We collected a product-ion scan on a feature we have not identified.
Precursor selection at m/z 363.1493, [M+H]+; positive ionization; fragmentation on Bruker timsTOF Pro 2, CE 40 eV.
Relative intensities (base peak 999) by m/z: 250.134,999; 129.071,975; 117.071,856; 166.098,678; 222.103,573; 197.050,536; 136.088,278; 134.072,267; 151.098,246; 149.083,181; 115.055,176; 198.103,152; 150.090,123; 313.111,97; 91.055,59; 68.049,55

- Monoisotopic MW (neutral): 362.1413
- Which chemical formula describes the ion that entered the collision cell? C17H23N4O3S+
- Which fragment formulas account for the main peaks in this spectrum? 197.050 C7H9N4OS+, 166.098 C8H12N3O+, 117.071 C9H9+
- What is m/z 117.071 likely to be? C9H9+
- The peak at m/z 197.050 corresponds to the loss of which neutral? C10H14O2
- Do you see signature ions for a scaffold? 91.055 = benzyl/tropylium
- Formula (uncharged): C17H22N4O3S
- How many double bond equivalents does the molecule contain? 9
- Key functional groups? methoxy, sulfonamide, benzene ring
- Assigned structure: COCc1nc2n(n1)CCCC2NS(=O)(=O)C1Cc2ccccc2C1
- What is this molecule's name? N-[2-(methoxymethyl)-5H,6H,7H,8H-[1,2,4]triazolo[1,5-a]pyridin-8-yl]-2,3-dihydro-1H-indene-2-sulfonamide
